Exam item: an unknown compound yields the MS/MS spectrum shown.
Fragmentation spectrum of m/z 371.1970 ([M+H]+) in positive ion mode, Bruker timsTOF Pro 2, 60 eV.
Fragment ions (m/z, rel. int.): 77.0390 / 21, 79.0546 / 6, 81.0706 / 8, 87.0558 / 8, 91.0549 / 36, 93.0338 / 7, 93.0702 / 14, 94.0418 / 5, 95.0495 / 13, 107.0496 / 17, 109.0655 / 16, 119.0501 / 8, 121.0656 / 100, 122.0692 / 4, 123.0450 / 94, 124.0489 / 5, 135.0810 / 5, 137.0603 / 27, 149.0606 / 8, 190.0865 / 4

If [M+H]+ is correct, the neutral compound is 371.1970 - 1.0073 = 370.1897 Da.
Filtering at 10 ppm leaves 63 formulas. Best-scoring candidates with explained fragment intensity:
C21H26N2O4 +1.3 ppm, 100%
C18H27FN2O5 -1.8 ppm, 100%
C15H27N6O3P +4.0 ppm, 99%
Candidate C21H26N2O4 preferred (+1.3 ppm, RDBE 10); candidates such as C18H27FN2O5 achieve the same coverage only with more heteroatom kinds.
Product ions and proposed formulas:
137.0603 C8H9O2+, loss of C13H18N2O2
123.0450 C7H7O2+, loss of C14H20N2O2
121.0656 C8H9O+, loss of C13H18N2O3
109.0655 C7H9O+, loss of C14H18N2O3
107.0496 C7H7O+, loss of C14H20N2O3; hydroxybenzyl
91.0549 C7H7+, loss of C14H20N2O4; benzyl/tropylium
77.0390 C6H5+, loss of C15H22N2O4; phenyl
Cleaved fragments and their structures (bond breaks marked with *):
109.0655 *c1cccc(OC)c1
107.0496 *c1cccc(OC)c1
77.0390 *c1cccc(*)c1
What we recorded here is 8-hydroxy-N-[2-(3-methoxyphenyl)-2-methylpropyl]-2,3,4,5-tetrahydro-1,4-benzoxazepine-4-carboxamide, with formula C21H26N2O4 and SMILES COc1cccc(C(C)(C)CNC(=O)N2CCOc3cc(O)ccc3C2)c1.
